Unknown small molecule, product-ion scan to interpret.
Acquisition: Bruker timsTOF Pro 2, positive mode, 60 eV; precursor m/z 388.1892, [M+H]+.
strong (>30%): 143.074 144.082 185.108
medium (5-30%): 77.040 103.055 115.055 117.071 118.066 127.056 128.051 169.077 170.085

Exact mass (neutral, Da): 387.1808. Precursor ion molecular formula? C21H22N7O+. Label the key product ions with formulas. 185.108 C12H13N2+, 128.051 C9H6N+, 118.066 C8H8N+. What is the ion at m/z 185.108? C12H13N2+. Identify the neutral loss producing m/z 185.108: C9H9N5O. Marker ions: 77.040 = phenyl. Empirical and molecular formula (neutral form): C21H21N7O. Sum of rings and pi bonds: 15. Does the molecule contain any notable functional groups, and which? amide; benzene ring; pyrazole. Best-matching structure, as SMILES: Cc1nn(-c2ccccc2)c(C)c1CCC(=O)Nc1cccc(-n2cnnn2)c1.
